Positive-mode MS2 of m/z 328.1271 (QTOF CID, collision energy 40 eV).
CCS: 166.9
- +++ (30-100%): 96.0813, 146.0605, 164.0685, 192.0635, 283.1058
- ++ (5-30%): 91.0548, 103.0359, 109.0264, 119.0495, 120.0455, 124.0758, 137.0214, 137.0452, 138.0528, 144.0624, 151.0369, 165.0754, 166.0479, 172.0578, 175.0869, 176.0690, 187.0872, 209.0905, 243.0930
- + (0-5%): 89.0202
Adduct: [M+H]+
Formula: C15H16F3N3O2
Smiles: N#Cc1ccccc1OCCN1CC(C(N)=O)C(C(F)(F)F)C1
